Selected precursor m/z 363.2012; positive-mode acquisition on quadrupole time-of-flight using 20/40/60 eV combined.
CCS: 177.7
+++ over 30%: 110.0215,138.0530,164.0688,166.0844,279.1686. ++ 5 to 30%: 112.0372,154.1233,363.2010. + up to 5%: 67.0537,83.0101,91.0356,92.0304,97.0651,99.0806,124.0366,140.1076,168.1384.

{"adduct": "[M+H]+", "formula": "C16H25F3N4O2", "smiles": "Cc1noc(C(NC2CCN(CC(F)(F)F)CC2)C2CCOCC2)n1"}
